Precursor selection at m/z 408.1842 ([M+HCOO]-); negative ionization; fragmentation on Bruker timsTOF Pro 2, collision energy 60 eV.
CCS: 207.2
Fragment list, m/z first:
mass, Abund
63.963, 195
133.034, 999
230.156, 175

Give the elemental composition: C20H29NO3S. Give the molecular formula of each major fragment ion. 230.156 C15H20NO-; 133.034 C5H9O2S-; 63.963 O2S-. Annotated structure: C1CC(c2ccccc2)CCC1NC(=O)CCS(=O)(=O)C1CCCC1.
